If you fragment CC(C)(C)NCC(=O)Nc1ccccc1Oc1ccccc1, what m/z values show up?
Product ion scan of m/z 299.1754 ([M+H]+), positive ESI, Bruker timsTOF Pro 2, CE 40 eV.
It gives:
# m/z, Relative, Annotation
80.050, 0.04, C5H6N+
93.058, 0.68, C6H7N+
108.045, 0.21, C6H6NO+
168.081, 0.02, C12H10N+
169.065, 0.02, C12H9O+
186.092, 1.00, C12H12NO+
Ion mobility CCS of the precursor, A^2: 171.9
